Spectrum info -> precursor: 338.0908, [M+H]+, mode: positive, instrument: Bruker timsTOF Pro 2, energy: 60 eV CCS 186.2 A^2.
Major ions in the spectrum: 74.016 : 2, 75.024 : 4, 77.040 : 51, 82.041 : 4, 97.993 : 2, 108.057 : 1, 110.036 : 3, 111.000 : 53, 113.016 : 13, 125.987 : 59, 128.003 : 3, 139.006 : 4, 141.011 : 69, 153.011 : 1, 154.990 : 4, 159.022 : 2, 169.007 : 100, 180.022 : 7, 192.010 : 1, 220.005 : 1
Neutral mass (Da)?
337.0829
Elemental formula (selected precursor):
C15H17ClN3O4+
Fragment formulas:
169.007 C8H6ClO2+; 141.011 C7H6ClO+; 113.016 C6H6Cl+; 111.000 C6H4Cl+; 77.040 C6H5+
Which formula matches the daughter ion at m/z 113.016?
C6H6Cl+
Anyone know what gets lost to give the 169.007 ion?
C7H11N3O2
Substructure-indicative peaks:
77.040 = phenyl
Deduce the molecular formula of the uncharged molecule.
C15H16ClN3O4
IHD?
9
Functional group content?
carboxylic acid, amide, methoxy, benzene ring, pyrazole, aryl chloride
Output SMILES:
c1c(C(=O)Nc2cnn(C(C)(C)C(=O)O)c2)ccc(Cl)c1OC
